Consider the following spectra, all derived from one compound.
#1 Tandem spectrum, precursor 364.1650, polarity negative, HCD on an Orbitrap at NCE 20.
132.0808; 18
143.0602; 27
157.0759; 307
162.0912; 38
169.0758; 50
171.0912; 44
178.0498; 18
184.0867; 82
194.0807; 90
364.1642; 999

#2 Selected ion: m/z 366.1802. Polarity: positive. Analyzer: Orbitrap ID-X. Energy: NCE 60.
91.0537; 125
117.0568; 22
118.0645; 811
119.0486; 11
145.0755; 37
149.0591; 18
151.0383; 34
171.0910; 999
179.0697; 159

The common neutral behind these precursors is 365.1723 from 364.1650 as [M-H]-; 365.1729 from 366.1802 as [M+H]+.
formula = C21H23N3O3
fragments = from the [M-H]- precursor, 194.0807 C10H12NO3-; 184.0867 C11H10N3-; 171.0912 C11H11N2-; 169.0758 C11H9N2-; 157.0759 C10H9N2-
smiles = COC(=O)c1cc(CNC(C)c2ncc(-c3ccccc3)[nH]2)ccc1OC
